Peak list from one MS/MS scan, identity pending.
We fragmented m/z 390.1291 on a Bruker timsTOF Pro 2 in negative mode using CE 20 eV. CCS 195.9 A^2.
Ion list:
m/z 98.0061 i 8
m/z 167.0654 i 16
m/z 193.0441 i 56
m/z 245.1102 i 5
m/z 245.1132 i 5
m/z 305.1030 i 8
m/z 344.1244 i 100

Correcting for [M+HCOO]-, the parent compound comes out at 390.1291 - 44.9982 = 345.1309 Da.
67 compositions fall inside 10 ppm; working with C18H20FN3OS (-0.6 ppm; RDBE 10).
Main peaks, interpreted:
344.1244 C18H19FN3OS-, loss of formic acid from the adduct (CH2O2)
245.1102 C14H14FN2O-, loss of C5H7NO2S
193.0441 C9H9N2OS-, loss of C10H12FNO2
167.0654 C8H11N2S-, loss of C11H10FNO3
98.0061 C4H4NS-, loss of C15H17FN2O3
Final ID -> Cc1csc(C(NC(=O)NC2(c3cccc(F)c3)CC2)C2CC2)n1 | C18H20FN3OS
Some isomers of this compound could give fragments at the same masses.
